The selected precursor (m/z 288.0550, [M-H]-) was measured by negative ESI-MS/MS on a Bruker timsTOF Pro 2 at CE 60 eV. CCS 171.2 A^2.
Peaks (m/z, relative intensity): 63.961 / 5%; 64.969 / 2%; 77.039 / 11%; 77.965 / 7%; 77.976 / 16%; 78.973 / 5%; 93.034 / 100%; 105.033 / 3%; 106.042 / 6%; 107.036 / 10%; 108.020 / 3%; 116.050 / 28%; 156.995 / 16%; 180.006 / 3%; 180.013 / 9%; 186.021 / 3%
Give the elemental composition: C11H15NO6S
Molecular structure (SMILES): OC(=O)C(COC)NS(=O)(=O)c1ccccc1OC
Name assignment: 3-methoxy-2-(2-methoxybenzenesulfonamido)propanoic acid
